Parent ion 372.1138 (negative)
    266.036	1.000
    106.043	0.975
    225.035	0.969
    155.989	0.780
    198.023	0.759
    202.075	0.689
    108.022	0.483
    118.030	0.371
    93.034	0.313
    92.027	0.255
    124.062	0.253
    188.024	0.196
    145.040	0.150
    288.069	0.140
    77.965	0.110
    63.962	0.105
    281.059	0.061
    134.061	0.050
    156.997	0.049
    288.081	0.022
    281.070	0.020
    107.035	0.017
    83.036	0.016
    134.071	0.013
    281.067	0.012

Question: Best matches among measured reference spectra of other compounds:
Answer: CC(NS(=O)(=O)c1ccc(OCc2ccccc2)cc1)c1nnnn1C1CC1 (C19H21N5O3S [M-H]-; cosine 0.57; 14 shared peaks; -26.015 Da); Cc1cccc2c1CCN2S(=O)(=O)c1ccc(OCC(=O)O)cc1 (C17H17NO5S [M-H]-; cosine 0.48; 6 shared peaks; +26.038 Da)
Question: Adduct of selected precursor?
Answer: [M-H]-
Question: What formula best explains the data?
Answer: C17H19N5O3S
Question: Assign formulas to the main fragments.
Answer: 288.069 C15H14NO3S-; 281.059 C10H11N5O3S-; 198.023 C8H8NO3S-; 188.024 C4H6N5O2S-; 124.062 C4H6N5-; 93.034 C6H5O-; 77.965 NO2S-; 63.962 O2S-
Question: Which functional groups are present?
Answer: sulfonamide; benzene ring
Question: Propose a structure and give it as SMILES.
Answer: CC(NS(=O)(=O)c1ccc(OCc2ccccc2)cc1)c1nnnn1C
Question: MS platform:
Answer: Bruker timsTOF Pro 2
Question: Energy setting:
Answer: 40 eV
Question: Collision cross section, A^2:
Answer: 191.7
